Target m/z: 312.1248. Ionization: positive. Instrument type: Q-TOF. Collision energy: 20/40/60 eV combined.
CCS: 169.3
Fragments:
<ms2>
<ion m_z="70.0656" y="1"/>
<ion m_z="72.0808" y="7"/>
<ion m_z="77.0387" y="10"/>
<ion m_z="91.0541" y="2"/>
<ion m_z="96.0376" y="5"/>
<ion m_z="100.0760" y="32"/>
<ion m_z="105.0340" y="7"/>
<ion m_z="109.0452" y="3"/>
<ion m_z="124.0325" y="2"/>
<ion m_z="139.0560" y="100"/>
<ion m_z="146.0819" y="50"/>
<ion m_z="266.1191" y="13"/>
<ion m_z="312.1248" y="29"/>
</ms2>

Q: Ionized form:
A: [M+H]+
Q: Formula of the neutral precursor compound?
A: C15H18FNO5
Q: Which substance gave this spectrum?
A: rac-(2R,6S)-4-[2-(3-fluoro-4-methoxyphenyl)acetyl]-6-methylmorpholine-2-carboxylic acid
Q: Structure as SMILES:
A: COc1ccc(CC(=O)N2CC(C)OC(C(=O)O)C2)cc1F
